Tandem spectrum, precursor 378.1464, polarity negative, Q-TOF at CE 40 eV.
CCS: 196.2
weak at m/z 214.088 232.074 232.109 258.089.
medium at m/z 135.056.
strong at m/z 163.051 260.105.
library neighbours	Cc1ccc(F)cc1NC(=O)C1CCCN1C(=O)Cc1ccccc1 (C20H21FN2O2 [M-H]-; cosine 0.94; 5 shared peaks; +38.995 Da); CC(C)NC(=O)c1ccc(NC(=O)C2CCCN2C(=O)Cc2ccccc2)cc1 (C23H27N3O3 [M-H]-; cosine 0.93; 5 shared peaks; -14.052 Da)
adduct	[M-H]-
formula	C21H21N3O4
smiles	Cn1c(=O)oc2ccc(NC(=O)C3CCCN3C(=O)Cc3ccccc3)cc21
